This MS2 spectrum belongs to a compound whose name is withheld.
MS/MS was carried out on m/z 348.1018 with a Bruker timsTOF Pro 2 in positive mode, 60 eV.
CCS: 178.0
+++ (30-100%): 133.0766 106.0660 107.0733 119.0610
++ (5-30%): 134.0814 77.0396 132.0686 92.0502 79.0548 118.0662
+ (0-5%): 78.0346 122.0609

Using [M+H]+, the arithmetic 348.1018 - 1.0073 gives 347.0945 Da for M.
At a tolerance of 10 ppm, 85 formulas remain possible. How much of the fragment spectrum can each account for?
C11H20F2NO7P -0.1 ppm, 100%
C14H11F2N7O2 +0.8 ppm, 100%
C16H17N3O4S +1.6 ppm, 100%
C11H12F3N7O3 -2.4 ppm, 100%
Coverage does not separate C16H17N3O4S from C14H11F2N7O2; the formula is C16H17N3O4S (+1.6 ppm, RDBE 10).
Fragments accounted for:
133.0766 C8H9N2+, loss of C8H9NO4S
119.0610 C7H7N2+, loss of C9H11NO4S
107.0733 C7H9N+, loss of C9H9N2O4S
106.0660 C7H8N+, loss of C9H10N2O4S
77.0396 C6H5+, loss of C10H13N3O4S
Suggested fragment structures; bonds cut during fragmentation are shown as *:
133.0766 *N1CCc2ccncc2C1
Our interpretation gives methyl 2-methyl-5-(1,2,3,4-tetrahydro-2,7-naphthyridine-2-sulfonyl)pyridine-3-carboxylate (C16H17N3O4S): COC(=O)c1cc(S(=O)(=O)N2CCc3ccncc3C2)cnc1C
